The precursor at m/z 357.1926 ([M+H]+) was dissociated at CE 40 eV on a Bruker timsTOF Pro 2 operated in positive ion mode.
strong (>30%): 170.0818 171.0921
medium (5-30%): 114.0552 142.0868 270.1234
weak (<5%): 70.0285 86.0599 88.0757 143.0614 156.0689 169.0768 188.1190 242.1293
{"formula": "C19H24N4O3", "smiles": "O=C(CCC(=O)N1CCOCC1)NCc1nc2ccccc2n1C1CC1", "name": "N-[(1-cyclopropyl-1H-1,3-benzodiazol-2-yl)methyl]-4-(morpholin-4-yl)-4-oxobutanamide"}
